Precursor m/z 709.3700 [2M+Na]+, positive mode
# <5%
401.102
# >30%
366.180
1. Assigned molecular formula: C19H25N3O3
2. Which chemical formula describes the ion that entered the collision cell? C38H50N6NaO6+
3. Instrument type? Bruker timsTOF Pro 2
4. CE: 40 eV
5. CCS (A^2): 264.8
